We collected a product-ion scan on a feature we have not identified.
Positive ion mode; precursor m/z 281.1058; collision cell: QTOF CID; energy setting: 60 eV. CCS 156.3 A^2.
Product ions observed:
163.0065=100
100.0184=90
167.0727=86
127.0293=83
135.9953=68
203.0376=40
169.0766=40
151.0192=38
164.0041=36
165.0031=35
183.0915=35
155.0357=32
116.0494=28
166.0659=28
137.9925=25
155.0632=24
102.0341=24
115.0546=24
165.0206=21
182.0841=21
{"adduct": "[M+H]+", "neutral_mass": "280.0979", "formula": "C14H17ClN2O2", "groups": "alcohol; aniline nitrogen; nitrile; benzene ring; piperidine; aryl chloride", "smiles": "N#Cc1cccc(Cl)c1N1CCCC(OCCO)C1"}
